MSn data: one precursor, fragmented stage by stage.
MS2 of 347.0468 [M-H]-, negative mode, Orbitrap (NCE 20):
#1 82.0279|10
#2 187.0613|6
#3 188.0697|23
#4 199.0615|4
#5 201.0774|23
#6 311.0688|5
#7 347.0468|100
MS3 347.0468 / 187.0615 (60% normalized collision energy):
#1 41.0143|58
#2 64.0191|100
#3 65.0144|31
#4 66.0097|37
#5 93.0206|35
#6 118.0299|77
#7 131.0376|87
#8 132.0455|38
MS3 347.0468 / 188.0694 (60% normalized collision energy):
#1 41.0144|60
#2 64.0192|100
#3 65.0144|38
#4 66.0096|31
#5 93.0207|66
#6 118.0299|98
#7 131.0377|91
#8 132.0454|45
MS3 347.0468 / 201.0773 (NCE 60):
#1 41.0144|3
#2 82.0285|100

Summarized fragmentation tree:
C16H13Cl2N4O-, minus C7H6Cl2 gives C9H7N4O-
C16H13Cl2N4O-, minus C7H5Cl2 gives C9H8N4O-
C16H13Cl2N4O-, minus C6H4Cl2 gives C10H9N4O-
- Which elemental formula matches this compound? C16H14Cl2N4O
- SMILES: Clc1ccc(COc2cccc(CNc3ncn[nH]3)c2)c(Cl)c1
